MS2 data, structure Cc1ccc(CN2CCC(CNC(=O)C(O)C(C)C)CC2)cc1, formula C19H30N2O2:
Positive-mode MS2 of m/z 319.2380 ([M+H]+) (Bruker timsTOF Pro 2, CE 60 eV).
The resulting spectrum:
ProductMz  relative abundance
77.039  24.9
79.054  25.1
103.055  17.6
105.071  100.0
